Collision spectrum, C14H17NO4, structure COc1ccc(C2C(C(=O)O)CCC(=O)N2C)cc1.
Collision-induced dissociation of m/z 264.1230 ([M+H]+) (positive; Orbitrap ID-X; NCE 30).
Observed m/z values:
strong (>30%): 173.060 [C11H9O2+] 147.080 [C10H11O+]
medium (5-30%): 215.071 [C13H11O3+] 135.044 [C8H7O2+] 220.134 [C13H18NO2+] 121.065 [C8H9O+]
weak (<5%): 246.113 [C14H16NO3+] 218.118 [C13H16NO2+] 130.086 [C6H12NO2+] 204.102 [C12H14NO2+]
